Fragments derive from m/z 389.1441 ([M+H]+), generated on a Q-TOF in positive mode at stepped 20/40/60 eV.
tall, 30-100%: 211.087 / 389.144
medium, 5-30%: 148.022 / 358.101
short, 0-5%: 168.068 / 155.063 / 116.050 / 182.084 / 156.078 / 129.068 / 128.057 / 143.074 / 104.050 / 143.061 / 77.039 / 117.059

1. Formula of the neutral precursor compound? C22H20N4OS
2. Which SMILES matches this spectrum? CN(Cc1nc2ccccc2s1)C(=O)c1cc(C2CC2)nn1-c1ccccc1
